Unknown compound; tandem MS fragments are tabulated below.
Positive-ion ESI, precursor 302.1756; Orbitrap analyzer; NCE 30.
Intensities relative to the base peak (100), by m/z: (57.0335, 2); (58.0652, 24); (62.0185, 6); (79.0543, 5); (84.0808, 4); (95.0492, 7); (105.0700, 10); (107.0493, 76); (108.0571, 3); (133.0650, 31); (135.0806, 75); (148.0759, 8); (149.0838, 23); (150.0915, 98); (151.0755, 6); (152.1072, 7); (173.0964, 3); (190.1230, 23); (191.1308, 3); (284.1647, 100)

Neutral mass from [M+H]+: 302.1756 - 1.0073 = 301.1683 Da.
10 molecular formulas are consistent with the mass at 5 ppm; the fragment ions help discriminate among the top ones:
C18H23NO3 +1.8 ppm, 99%
C8H21F2N7O3 +3.1 ppm, 79%
C13H24ClN5O +4.6 ppm, 85%
Formula C18H23NO3 matches the most product ion signal (+1.8 ppm, 8 rings plus double bonds).
Fragments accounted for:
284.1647 C18H22NO2+, loss of water (H2O)
150.0915 C9H12NO+, loss of C9H12O2
149.0838 C9H11NO+, loss of C9H13O2
135.0806 C9H11O+, loss of C9H13NO2
133.0650 C9H9O+, loss of C9H15NO2
107.0493 C7H7O+, loss of C11H17NO2
58.0652 C3H8N+, loss of C15H16O3
Observed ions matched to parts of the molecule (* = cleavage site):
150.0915 *NC(C)COc1ccccc1
149.0838 *NC(C)COc1ccccc1
135.0806 *C(C)COc1ccccc1
133.0650 *C(C)COc1ccccc1
Is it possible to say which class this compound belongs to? Benzene and substituted derivatives / Phenylpropanes
The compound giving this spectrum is isoxsuprine, C18H23NO3, SMILES CC(COc1ccccc1)NC(C)C(O)c1ccc(O)cc1.
